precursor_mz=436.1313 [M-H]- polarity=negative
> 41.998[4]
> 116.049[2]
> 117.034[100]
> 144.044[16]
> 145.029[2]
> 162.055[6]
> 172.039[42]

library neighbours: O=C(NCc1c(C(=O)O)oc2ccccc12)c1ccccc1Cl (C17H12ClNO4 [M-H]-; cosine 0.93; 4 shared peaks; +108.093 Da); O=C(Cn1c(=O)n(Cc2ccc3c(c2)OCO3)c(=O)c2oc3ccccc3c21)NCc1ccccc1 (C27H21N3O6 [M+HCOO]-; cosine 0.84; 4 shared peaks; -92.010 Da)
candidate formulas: C23H20FN3O5 (-0.3 ppm), C17H28ClN3O6S (-0.4 ppm), C17H25ClF5NO4 (-1.5 ppm), C15H27N5O6S2 (-3.9 ppm), C16H33Cl2NO6S (-4.5 ppm); 108 CHNOPSFCl formulas within 5 ppm
formula: C23H20FN3O5
precursor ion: C23H19FN3O5-
fragments: 41.998 CNO-
diagnostic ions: 41.998 = cyanate
groups: amide; benzene ring; furan; pyrimidine; aryl fluoride
smiles: c1cccc2c1oc1c(=O)n(-c3ccc(F)cc3)c(=O)n(CC(=O)NCC3CCCO3)c12
instrument: Orbitrap ID-X
collision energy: NCE 60
